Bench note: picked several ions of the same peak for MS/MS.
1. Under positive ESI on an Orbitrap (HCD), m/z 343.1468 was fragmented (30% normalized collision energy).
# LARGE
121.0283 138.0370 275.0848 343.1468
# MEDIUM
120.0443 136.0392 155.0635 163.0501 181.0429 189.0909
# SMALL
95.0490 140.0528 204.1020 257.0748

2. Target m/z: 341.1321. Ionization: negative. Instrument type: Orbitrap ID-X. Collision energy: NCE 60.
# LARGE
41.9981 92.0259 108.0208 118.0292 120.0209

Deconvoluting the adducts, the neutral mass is 342.1395 from 343.1468 as [M+H]+; 342.1394 from 341.1321 as [M-H]-.
Question: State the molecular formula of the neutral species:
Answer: C19H22N2O2S
Question: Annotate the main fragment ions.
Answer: from the [M+H]+ precursor, 275.0848 C14H15N2O2S+; 189.0909 C12H13O2+; 155.0635 C7H11N2S+; 138.0370 C7H8NS+; 121.0283 C7H5O2+
Question: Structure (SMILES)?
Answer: CCc1ccc(C=NNC(=O)c2ccc(OC3CCCC3)cc2)s1
Question: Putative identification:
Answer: 4-(cyclopentyloxy)-N'-[(5-ethyl-2-thienyl)methylene]benzohydrazide
